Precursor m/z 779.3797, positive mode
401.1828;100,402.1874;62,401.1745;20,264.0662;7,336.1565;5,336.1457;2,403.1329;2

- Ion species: [2M+Na]+
- Which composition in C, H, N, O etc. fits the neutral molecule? C23H26N2O3
- Annotate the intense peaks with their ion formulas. 401.1828 C23H26N2NaO3+
- Give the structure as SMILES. CC(C)c1ccc2c(c1)C1(CCO2)CC1C(=O)NCc1ccc(C(N)=O)cc1
- Instrument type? Bruker timsTOF Pro 2
- Which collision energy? 20/40/60 eV combined
- CCS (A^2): 272.9
